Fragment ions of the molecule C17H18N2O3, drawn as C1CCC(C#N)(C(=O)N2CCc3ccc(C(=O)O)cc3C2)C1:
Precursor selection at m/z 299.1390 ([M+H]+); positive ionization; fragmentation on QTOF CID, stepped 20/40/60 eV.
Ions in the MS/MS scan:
Major: 281.1288 [C17H17N2O2+]
Moderate: 299.1387 [C17H19N2O3+], 185.0714 [C11H9N2O+], 160.0758 [C10H10NO+], 159.0679 [C10H9NO+], 142.0653 [C10H8N+], 131.0726 [C9H9N+], 131.0495 [C9H7O+], 130.0653 [C9H8N+], 117.0701 [C9H9+], 115.0545 [C9H7+], 103.0543 [C8H7+]
